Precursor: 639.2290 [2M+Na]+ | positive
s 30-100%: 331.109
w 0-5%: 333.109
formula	C15H20N2O3S
precursor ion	C30H40N4NaO6S2+
instrument	Bruker timsTOF Pro 2
collision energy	40 eV
ccs	248.2
